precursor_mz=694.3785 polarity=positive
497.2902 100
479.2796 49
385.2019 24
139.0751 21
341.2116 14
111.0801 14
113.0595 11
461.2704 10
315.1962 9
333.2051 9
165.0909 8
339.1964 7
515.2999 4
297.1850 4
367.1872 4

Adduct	[M+NH4]+
Formula	C36H52O12
Class	Lipids and lipid-like molecules > Steroids and steroid derivatives > Steroidal glycosides
Np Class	Terpenoids; Triterpenoids; Cucurbitane triterpenoids
Smiles	CC(C)(O)C=CC(=O)C(C)(O)C1C(O)CC2(C)C3CC=C4C(C=C(OC5OC(CO)C(O)C(O)C5O)C(=O)C4(C)C)C3(C)C(=O)CC12C
Name	Cucurbitacine I glucoside
Reported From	Citrullus colocynthis, Bryonia cretica, Citrullus lanatus
Instrument	Orbitrap ID-X
Collision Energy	NCE 20
